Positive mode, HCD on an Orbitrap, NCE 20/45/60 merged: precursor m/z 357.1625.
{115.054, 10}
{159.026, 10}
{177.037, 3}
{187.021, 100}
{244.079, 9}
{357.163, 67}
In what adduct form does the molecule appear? [M+H]+. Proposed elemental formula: C20H24N2O2S. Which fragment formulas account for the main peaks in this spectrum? 244.079 C14H14NOS+, 187.021 C11H7OS+, 159.026 C10H7S+. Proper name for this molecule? 1-(oxolan-3-yl)-4-[4-(thiophen-3-yl)benzoyl]-1,4-diazepane. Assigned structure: c1(-c2ccsc2)ccc(C(=O)N2CCCN(C3CCOC3)CC2)cc1.
